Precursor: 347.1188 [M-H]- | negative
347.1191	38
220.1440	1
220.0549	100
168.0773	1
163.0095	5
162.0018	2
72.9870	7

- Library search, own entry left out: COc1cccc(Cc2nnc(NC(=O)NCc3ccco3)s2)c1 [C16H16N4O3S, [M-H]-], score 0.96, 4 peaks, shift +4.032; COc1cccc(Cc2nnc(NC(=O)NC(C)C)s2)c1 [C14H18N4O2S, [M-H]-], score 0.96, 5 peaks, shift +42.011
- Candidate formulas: C24H16N2O (-0.5 ppm), C16H20N4O3S (+1.3 ppm), C17H21N2O4P (+6.3 ppm); 86 CHNOPSFCl formulas within 10 ppm
- Molecular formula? C16H20N4O3S
- Structure, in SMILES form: n1nc(NC(=O)NCC2CCCO2)sc1Cc1cccc(OC)c1
- Name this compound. 3-{5-[(3-methoxyphenyl)methyl]-1,3,4-thiadiazol-2-yl}-1-[(oxolan-2-yl)methyl]urea
- Instrument: Bruker timsTOF Pro 2
- Energy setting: stepped 20/40/60 eV
- CCS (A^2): 191.8
